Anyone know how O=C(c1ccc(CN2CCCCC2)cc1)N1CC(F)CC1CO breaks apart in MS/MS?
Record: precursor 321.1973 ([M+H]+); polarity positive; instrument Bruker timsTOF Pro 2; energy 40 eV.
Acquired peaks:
118.0432 <1.00>
91.0552 <0.95>
190.1033 <0.55>
208.1142 <0.29>
236.1090 <0.25>
105.0707 <0.23>
90.0473 <0.14>
170.0972 <0.14>
88.0571 <0.09>
177.0954 <0.08>
218.0982 <0.07>
206.0977 <0.07>
102.0722 <0.07>
149.0605 <0.06>
84.0817 <0.06>
192.1187 <0.06>
